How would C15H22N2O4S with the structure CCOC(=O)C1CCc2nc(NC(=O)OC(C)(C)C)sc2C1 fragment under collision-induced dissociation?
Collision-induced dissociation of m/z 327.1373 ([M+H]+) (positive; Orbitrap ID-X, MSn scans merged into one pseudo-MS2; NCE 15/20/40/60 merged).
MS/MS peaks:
30-100%: 153.0480 [C7H9N2S+],271.0747 [C11H15N2O4S+]
5-30%: 94.0651,111.0263,127.0324 [C5H7N2S+],199.0536 [C8H11N2O2S+],200.0740,227.0850 [C10H15N2O2S+]
